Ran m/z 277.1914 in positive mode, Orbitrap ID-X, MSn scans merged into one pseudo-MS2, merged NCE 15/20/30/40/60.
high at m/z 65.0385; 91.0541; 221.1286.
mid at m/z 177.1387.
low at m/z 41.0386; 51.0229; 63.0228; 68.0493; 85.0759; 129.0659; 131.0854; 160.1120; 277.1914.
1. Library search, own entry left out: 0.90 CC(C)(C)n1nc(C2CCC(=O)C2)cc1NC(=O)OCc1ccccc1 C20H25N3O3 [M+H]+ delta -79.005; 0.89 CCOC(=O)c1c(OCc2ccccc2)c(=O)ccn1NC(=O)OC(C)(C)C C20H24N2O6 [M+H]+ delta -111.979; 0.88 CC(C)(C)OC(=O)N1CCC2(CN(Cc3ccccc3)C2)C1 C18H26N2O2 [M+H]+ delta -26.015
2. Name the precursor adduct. [M+H]+
3. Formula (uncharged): C16H24N2O2
4. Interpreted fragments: 221.1286 C12H17N2O2+, 91.0541 C7H7+, 65.0385 C5H5+
5. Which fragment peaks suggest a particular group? 91.0541 = benzyl/tropylium
6. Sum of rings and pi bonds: 6
7. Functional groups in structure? tertiary amine, carbamate, benzene ring, pyrrolidine
8. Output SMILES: CC(C)(C)OC(=O)NC1CCN(Cc2ccccc2)C1
